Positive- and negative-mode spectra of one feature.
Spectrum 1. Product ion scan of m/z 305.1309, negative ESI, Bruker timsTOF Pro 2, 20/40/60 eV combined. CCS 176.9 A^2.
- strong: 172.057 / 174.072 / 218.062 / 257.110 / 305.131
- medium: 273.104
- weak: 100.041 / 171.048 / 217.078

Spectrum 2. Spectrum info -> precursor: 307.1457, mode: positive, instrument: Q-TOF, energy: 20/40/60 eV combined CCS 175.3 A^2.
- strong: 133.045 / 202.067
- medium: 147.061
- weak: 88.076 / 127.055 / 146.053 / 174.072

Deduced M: 306.1382 from 305.1309 as [M-H]-, 306.1384 from 307.1457 as [M+H]+.
formula	C16H19FN2O3
fragments	from the [M-H]- precursor, 273.104 C15H14FN2O2-; 257.110 C15H14FN2O-; 174.072 C11H9FN-; 172.057 C11H7FN-; 100.041 C4H6NO2-
smiles	Cn1c(C(=O)NC(C)(CO)CO)ccc1-c1ccc(F)cc1
